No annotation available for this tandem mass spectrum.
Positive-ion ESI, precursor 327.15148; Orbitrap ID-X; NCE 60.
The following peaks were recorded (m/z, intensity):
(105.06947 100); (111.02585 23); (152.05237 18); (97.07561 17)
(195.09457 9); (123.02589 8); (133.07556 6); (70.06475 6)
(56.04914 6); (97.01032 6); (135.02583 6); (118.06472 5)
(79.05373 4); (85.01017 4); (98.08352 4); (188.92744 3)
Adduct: [M+H-H2O]+
Formula: C19H24N2O2S
Smiles: Cc1cccc(CC(=O)N2CCN(CC(O)c3cccs3)CC2)c1
